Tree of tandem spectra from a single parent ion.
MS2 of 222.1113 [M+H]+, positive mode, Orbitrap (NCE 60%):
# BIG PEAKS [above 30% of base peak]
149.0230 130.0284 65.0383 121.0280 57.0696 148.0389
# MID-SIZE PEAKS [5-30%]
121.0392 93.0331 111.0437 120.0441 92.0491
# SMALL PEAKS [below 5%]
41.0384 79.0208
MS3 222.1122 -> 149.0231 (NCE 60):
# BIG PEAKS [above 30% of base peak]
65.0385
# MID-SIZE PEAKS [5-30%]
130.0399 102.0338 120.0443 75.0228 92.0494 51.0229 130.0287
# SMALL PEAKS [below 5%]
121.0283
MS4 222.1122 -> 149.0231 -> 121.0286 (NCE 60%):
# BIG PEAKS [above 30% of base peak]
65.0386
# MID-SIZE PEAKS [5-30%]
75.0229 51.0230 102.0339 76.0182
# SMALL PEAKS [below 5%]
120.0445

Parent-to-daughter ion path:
C12H16NO3+ -(C4H11N)-> C8H5O3+ -(CO)-> C7H5O2+
FORMULA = C12H15NO3
SMILES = CC(C)(C)NC(=O)c1ccccc1C(=O)O
